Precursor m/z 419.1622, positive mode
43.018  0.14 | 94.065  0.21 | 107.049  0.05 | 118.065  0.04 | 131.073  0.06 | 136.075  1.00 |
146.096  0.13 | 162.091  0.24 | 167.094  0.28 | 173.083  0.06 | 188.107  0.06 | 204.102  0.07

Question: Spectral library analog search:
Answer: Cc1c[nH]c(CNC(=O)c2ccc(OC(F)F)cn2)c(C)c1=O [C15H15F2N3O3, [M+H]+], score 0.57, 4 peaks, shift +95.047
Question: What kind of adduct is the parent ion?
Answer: [M+H]+
Question: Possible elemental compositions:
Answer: C16H24ClF5N4O (-2.3 ppm), C21H26N2O5S (-3.2 ppm), C24H28ClFOS (+3.8 ppm), C21H32ClFOS2 (-4.3 ppm); 90 CHNOPSFCl formulas within 5 ppm
Question: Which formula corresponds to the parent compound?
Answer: C21H26N2O5S
Question: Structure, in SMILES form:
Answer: CC(=O)N1CCc2ccc(S(=O)(=O)N3CCOCC3c3ccc(C)o3)cc2CC1
Question: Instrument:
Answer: Orbitrap ID-X
Question: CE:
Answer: NCE 60
